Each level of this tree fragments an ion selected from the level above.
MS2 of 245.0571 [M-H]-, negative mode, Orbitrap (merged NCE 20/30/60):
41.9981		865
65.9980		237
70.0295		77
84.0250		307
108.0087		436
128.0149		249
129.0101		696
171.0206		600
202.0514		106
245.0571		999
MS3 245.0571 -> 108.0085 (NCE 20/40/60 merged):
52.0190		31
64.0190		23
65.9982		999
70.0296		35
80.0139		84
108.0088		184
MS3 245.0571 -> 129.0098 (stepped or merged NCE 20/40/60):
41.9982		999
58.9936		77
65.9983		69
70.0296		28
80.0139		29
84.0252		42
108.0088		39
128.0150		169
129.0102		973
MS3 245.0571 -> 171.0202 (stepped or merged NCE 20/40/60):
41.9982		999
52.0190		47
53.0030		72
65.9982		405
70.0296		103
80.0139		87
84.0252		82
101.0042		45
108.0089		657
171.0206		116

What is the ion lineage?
C9H10FN2O5- -(C4H8FNO3)-> C5H2NO2-
C9H10FN2O5- -(C2H9FO4)-> C7HN2O-
C9H10FN2O5- -(FH7O3)-> C9H3N2O2-
- Elemental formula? C9H11FN2O5
- Compound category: Nucleosides, nucleotides, and analogues / 5-deoxyribonucleosides
- Which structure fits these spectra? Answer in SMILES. CC1OC(n2cc(F)c(=O)[nH]c2=O)C(O)C1O
- Name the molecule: doxifluridine
